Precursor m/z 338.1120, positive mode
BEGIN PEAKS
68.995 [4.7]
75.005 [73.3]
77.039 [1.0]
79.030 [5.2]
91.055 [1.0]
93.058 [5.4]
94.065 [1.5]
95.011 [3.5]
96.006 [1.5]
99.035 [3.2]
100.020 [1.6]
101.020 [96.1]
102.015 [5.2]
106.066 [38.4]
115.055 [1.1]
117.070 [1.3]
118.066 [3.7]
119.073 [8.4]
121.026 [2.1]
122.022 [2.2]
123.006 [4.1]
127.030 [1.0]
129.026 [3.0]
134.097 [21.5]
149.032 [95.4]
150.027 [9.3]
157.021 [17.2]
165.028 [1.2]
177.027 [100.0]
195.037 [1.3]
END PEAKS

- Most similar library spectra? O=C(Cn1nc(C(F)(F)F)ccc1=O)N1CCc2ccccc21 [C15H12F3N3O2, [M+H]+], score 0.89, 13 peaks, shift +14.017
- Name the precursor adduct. [M+H]+
- State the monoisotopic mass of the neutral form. 337.1038
- Determine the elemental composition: C16H14F3N3O2
- Give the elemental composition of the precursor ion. C16H15F3N3O2+
- How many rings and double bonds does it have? 10
- Resolved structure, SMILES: CC1Cc2ccccc2N1C(=O)Cn1nc(C(F)(F)F)ccc1=O
- MS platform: Bruker timsTOF Pro 2
- Energy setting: 60 eV
- Collision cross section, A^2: 171.2
